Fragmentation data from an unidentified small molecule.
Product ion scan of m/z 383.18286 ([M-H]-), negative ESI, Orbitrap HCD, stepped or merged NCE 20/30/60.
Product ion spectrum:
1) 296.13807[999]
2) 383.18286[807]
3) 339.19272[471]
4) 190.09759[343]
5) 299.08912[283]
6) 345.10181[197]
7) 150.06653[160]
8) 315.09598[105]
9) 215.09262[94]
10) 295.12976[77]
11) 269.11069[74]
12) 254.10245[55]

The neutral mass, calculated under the [M-H]- assumption, is 383.18286 + 1.0073 = 384.1901 Da.
Candidates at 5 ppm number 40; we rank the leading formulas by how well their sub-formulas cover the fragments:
C13H25N10O2P +0.5 ppm, 87%
C19H24N6O3 -2.2 ppm, 85%
C14H24F4N6O2 +1.2 ppm, 75%
C11H28N8O5S -0.5 ppm, 69%
C18H28N2O7 +1.3 ppm, 69%
Equal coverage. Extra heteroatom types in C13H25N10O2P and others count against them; C19H24N6O3 stands (-2.2 ppm, RDBE 11).
Which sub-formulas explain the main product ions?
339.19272 C18H23N6O-, loss of carbon dioxide (CO2)
295.12976 C15H15N6O-, loss of C4H8O2
215.09262 C11H11N4O-, loss of C8H12N2O2
150.06653 C7H8N3O-, loss of C12H15N3O2
Candidate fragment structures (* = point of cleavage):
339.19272 *c1cnc2c(c1)nc(N1CCC(c3nc(C(C)C)no3)CC1)n2CC
295.12976 *c1cnc2c(c1)nc(N1CCC(c3nc(*)no3)CC1)n2CC
150.06653 *c1noc(C2CCN(*)CC2)n1
We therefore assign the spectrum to n1oc(C2CCN(c3nc4cc(C(=O)O)cnc4n3CC)CC2)nc1C(C)C, a compound of formula C19H24N6O3.
